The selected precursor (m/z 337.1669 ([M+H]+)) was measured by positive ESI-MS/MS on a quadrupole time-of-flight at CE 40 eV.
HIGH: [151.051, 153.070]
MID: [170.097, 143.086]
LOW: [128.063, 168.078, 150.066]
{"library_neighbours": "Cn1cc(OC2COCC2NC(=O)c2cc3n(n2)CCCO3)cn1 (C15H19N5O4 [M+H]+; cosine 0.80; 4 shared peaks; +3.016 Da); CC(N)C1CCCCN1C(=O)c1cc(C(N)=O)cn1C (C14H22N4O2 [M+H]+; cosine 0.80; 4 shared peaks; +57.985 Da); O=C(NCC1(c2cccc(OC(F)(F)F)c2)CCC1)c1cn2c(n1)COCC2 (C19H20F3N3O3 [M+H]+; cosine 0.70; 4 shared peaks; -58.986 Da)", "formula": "C19H20N4O2", "fragments": "170.097 C12H12N+, 153.070 C12H9+, 151.051 C7H7N2O2+, 143.086 C11H11+", "smiles": "NCC(NC(=O)c1cc2n(n1)CCCO2)c1ccc2ccccc2c1"}
